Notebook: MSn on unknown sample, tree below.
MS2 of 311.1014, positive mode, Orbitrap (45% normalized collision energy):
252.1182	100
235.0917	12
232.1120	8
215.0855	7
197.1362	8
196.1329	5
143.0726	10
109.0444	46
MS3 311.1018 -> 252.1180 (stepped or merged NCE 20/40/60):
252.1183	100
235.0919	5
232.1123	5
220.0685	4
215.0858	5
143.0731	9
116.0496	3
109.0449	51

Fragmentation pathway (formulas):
C18H16FN2S+ -(CHNS)-> C17H15FN+
Ionized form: [M+H]+. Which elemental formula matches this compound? C18H15FN2S. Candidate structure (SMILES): N1C(=S)NC2=C(CCc3ccccc32)C1c1ccc(F)cc1. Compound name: 4-(4-fluorophenyl)-3,4,5,6-tetrahydrobenzo[h]quinazoline-2(1H)-thione.
